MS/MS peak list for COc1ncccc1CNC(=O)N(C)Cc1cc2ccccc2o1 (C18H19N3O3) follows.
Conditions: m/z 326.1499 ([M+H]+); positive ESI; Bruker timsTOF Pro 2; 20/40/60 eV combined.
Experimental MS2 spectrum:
77.0393 (int. 8) C6H5+
92.0501 (int. 72) C6H6N+
94.0657 (int. 13) C6H8N+
122.0606 (int. 77) C7H8NO+
131.0496 (int. 100) C9H7O+
165.0663 (int. 77) C8H9N2O2+
240.1024 (int. 13)
252.1024 (int. 10)
